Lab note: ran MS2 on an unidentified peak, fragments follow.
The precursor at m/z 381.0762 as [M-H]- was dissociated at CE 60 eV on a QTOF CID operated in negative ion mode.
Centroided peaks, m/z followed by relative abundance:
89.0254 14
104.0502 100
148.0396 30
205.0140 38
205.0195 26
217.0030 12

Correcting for [M-H]-, the parent compound comes out at 381.0762 + 1.0073 = 382.0835 Da.
Formula: C19H15ClN4O3, +0.5 ppm, RDBE 14 (one of 185 candidates at 10 ppm).
Fragment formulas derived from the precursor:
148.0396 C8H6NO2-, loss of C11H8ClN3O
104.0502 C7H6N-, loss of C12H8ClN3O3
Bond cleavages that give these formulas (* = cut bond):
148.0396 *c1cccc2c1oc(=O)n2C
On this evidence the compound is N-[1-(4-chlorophenyl)-3-methyl-1H-pyrazol-5-yl]-3-methyl-2-oxo-2,3-dihydro-1,3-benzoxazole-7-carboxamide (C19H15ClN4O3), SMILES Cc1cc(NC(=O)c2cccc3c2oc(=O)n3C)n(-c2ccc(Cl)cc2)n1.
Caveat: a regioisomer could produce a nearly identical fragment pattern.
